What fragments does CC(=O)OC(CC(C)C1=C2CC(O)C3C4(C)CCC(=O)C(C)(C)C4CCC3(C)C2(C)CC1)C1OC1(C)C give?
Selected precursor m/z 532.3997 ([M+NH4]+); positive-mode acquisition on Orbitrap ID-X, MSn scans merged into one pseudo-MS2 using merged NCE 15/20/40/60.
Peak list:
strong (>30%): 497.364 [C32H49O4+] 219.175 [C15H23O+] 213.164 [C16H21+] 205.159 [C14H21O+] 201.164 [C15H21+] 163.112 [C11H15O+] 159.117 [C12H15+] 157.101 [C12H13+] 147.117 [C11H15+] 145.101 [C11H13+] 135.117 [C10H15+] 133.101 [C10H13+] 121.101 [C9H13+] 119.085 [C9H11+] 109.101 [C8H13+] 107.085 [C8H11+] 105.070 [C8H9+] 95.085 [C7H11+] 93.070 [C7H9+] 81.070 [C6H9+]
